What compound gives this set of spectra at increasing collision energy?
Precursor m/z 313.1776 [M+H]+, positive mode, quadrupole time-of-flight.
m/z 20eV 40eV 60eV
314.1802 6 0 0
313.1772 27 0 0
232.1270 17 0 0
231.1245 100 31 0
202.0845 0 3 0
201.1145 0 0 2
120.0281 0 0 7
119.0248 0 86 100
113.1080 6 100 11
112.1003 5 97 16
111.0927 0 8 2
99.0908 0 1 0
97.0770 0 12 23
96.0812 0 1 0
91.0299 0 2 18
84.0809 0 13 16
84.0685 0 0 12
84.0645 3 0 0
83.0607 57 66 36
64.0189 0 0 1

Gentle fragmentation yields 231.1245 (C12H15N4O+) as the main ion, while stronger fragmentation makes 119.0248 (C6H3N2O+) the main ion.
1. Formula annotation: C16H20N6O
2. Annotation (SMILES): CCN1CCN(C(=O)c2c[nH]c(C#N)c2)CC1c1nccn1C
